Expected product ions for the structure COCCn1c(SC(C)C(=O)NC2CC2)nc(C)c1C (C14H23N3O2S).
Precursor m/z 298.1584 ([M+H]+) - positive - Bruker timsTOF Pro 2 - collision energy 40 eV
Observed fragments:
241.101 (148, C11H17N2O2S+), 213.107 (397, C10H17N2OS+), 187.091 (80, C8H15N2OS+), 185.075 (410, C8H13N2OS+), 181.080 (371, C9H13N2S+), 155.064 (999, C7H11N2S+), 153.103 (73, C8H13N2O+), 153.049 (383, C7H9N2S+), 128.041 (821, C5H8N2S+), 127.033 (237, C5H7N2S+), 123.092 (27, C7H11N2+), 121.077 (40, C7H9N2+), 97.076 (28, C5H9N2+), 95.061 (65, C5H7N2+), 94.066 (30, C6H8N+), 84.081 (53, C5H10N+)
CCS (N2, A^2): 171.1
